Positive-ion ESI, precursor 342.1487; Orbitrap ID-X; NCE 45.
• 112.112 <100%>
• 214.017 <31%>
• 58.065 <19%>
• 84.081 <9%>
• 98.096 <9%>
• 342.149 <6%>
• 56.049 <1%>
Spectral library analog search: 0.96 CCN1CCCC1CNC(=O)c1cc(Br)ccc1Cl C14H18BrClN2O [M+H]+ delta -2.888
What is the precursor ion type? [M+H]+
State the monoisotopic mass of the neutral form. 341.1409
Formulas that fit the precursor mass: C15H23N3O4S (+1.5 ppm), C8H20F5N7S (-2.0 ppm), C16H19N7S (-2.5 ppm), C17H25Cl2N3 (-3.3 ppm), C16H16FN7O (+4.1 ppm); 29 CHNOPSFCl formulas within 5 ppm
Elemental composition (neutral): C15H23N3O4S
What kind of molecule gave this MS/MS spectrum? Benzenoids > Benzene and substituted derivatives > Benzenesulfonamides
Which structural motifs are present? amide, methoxy, tertiary amine, sulfonamide, benzene ring, pyrrolidine
Any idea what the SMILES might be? CCN1CCCC1CNC(=O)c1cc(S(N)(=O)=O)ccc1OC
Putative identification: Levosulpiride
